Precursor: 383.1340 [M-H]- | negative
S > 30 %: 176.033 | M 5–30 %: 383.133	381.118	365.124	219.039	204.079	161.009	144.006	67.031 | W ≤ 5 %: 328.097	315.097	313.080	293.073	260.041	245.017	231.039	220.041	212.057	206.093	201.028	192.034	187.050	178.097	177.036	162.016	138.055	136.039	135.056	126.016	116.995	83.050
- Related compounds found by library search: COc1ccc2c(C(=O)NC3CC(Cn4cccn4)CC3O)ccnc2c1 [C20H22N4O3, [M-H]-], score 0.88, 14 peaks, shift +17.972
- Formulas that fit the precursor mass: C17H19F3N4O3 (+0.9 ppm), C13H23F3N6S2 (+9.1 ppm), C17H25N2O6P (-9.8 ppm); 118 CHNOPSFCl formulas within 10 ppm
- Empirical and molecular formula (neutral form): C17H19F3N4O3
- Give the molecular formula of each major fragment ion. 365.124 C17H16F3N4O2-; 219.039 C8H6F3N2O2-; 176.033 C7H5F3NO-
- Any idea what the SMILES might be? COc1ncc(C(=O)NC2CC(Cn3ccnc3)CC2O)cc1C(F)(F)F
- Instrument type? Bruker timsTOF Pro 2
- Energy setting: 40 eV
- Collision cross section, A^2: 192.5
